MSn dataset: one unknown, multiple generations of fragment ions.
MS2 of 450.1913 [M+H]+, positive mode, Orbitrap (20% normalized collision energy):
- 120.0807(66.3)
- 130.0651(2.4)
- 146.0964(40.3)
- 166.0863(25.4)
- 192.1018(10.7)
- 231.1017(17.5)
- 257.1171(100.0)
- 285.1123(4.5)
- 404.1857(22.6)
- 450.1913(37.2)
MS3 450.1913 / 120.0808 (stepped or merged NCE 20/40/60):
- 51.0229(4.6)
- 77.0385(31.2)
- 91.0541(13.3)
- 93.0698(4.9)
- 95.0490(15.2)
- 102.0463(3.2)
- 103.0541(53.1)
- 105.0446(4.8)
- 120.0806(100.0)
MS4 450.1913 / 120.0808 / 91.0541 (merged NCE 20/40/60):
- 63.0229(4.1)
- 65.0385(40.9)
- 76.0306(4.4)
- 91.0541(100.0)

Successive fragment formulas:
C26H28NO6+, minus C18H18O6 gives C8H10N+, minus CH3N gives C7H7+
- MolecularFormula: C26H27NO6
- Chemotaxonomic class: Organic acids and derivatives > Carboxylic acids and derivatives > Amino acids, peptides, and analogues
- What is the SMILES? c1ccccc1CC(NC(=O)C(C)Oc1ccc2c3c(c(=O)oc2c1C)CCCC3)C(=O)O
